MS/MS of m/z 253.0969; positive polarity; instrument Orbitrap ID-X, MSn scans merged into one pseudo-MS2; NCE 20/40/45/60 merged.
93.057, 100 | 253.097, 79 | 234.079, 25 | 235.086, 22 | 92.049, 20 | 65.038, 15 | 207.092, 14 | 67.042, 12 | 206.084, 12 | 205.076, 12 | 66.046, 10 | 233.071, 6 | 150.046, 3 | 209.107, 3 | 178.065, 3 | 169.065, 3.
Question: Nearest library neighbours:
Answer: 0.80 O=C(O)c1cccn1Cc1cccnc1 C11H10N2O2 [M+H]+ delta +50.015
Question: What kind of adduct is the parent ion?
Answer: [M+H]+
Question: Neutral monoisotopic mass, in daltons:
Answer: 252.0899
Question: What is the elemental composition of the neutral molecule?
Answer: C15H12N2O2
Question: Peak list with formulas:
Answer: 235.086 C15H11N2O+, 234.079 C15H10N2O+, 93.057 C6H7N+
Question: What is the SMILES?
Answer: O=C(O)c1cc2ccccc2n1Cc1ccncc1
